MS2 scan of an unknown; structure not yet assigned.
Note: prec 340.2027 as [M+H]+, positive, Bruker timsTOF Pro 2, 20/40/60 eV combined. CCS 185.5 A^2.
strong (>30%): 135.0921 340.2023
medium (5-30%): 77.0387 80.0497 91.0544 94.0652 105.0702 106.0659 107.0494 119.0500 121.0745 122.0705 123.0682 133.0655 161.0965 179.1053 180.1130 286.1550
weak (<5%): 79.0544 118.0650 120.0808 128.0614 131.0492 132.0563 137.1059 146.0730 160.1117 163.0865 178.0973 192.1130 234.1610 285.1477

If [M+H]+ is correct, the neutral compound is 340.2027 - 1.0073 = 339.1954 Da.
formula_candidates=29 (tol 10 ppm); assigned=C20H25N3O2; error=+2.2 ppm; rdbe=10
Interpretation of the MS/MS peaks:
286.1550 C16H20N3O2+, loss of C4H6
161.0965 C11H13O+, loss of C9H13N3O
135.0921 C8H11N2+, loss of C12H15NO2
133.0655 C9H9O+, loss of C11H17N3O
80.0497 C5H6N+, loss of C15H20N2O2
Fragment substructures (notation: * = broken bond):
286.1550 *Oc1ccccc1CNC(=O)N(C)C(C)c1ccncc1
161.0965 *Cc1ccccc1OCC1CC1
135.0921 *N(C)C(C)c1ccncc1
80.0497 *c1ccncc1
So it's CC(c1ccncc1)N(C)C(=O)NCc1ccccc1OCC1CC1, which fits C20H25N3O2.
